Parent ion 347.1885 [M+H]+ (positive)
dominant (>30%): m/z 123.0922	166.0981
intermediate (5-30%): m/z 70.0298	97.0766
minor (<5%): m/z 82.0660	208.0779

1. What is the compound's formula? C18H23FN4O2
2. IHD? 9
3. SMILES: Cc1nn(C)cc1C(C)NC(=O)N1CCOC(c2cccc(F)c2)C1
4. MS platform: Bruker timsTOF Pro 2
5. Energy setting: 40 eV
6. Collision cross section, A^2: 177.5
